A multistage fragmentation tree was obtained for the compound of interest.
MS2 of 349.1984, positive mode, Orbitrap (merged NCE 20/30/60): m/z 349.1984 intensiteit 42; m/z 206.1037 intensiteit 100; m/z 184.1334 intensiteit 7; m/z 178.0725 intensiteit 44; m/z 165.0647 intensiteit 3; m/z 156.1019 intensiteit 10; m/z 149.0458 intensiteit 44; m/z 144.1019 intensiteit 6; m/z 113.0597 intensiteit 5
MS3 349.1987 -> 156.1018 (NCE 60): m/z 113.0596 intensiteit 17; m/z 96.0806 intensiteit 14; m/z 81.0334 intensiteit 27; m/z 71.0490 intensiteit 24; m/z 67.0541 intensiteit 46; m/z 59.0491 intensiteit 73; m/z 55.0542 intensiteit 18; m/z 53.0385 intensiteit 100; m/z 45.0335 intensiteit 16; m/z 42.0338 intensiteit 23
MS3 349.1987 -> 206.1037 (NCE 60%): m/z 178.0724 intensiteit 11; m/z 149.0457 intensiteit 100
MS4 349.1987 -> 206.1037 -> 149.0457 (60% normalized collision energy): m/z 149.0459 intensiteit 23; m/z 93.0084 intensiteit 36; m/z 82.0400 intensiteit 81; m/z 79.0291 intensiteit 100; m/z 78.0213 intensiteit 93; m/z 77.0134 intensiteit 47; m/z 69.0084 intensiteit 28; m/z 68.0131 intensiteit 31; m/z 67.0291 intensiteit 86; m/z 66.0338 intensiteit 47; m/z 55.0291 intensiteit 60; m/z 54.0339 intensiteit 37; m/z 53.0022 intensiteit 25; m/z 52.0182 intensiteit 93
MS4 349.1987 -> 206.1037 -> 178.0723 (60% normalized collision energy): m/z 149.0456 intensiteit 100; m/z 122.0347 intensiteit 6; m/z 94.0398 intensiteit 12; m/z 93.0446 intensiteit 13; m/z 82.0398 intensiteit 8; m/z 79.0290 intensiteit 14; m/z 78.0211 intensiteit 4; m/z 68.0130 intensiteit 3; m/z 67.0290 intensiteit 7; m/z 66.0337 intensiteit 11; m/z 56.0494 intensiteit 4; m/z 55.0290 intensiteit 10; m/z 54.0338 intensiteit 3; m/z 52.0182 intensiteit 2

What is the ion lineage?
C16H25N6O3+ -(C8H11N5O)-> C8H14NO2+
C16H25N6O3+ -(C7H13NO2)-> C9H12N5O+ -(C3H7N)-> C6H5N4O+
C16H25N6O3+ -(C7H13NO2)-> C9H12N5O+ -(C2H4)-> C7H8N5O+
- Which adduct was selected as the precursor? [M+H]+
- What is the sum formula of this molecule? C16H24N6O3
- Putative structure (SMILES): COC(=O)C1CCN(CCCNc2nc3c(cnn3C)c(=O)[nH]2)CC1
